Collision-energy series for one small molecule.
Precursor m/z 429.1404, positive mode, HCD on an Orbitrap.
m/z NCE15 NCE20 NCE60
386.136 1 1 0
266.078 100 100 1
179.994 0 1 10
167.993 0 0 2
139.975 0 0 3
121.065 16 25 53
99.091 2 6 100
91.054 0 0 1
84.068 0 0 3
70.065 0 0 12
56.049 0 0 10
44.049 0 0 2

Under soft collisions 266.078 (C12H16N3S2+) leads; under hard collisions 99.091 (C5H11N2+) leads.
ADDUCT	[M+H]+
FRAGMENTS	266.078 C12H16N3S2+; 179.994 C8H6NS2+; 121.065 C8H9O+; 99.091 C5H11N2+; 70.065 C4H8N+
FORMULA	C21H24N4O2S2
SMILES	COc1ccc(CNC(=O)N2CCN(Cc3nc(-c4cccs4)cs3)CC2)cc1
